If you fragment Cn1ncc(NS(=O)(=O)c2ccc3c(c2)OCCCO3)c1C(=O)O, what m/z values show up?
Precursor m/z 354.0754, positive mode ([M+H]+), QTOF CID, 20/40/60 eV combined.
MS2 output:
96.056 386
107.013 170
121.029 75
124.051 61
149.060 166
150.068 180
165.055 34
168.996 65
177.066 39
197.027 416
205.097 42
213.022 139
215.038 347
246.124 48
310.086 607
354.076 999
